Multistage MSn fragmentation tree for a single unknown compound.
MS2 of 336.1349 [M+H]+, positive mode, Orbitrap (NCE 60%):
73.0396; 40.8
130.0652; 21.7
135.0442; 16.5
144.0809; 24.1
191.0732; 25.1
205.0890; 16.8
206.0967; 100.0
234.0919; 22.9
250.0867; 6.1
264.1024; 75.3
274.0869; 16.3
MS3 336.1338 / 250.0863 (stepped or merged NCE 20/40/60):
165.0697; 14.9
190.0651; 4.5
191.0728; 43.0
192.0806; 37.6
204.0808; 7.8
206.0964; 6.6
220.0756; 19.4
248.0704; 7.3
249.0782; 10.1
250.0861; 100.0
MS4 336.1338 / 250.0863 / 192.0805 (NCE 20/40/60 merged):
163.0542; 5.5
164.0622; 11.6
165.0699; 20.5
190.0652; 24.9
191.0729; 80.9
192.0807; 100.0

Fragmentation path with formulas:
C19H18N3O3+, minus C3H6N2O gives C16H12NO2+, minus C2H2O2 gives C14H10N+
{"formula": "C19H17N3O3", "smiles": "NC(=O)C1Cc2c([nH]c3ccccc23)C(c2ccc3c(c2)OCO3)N1"}
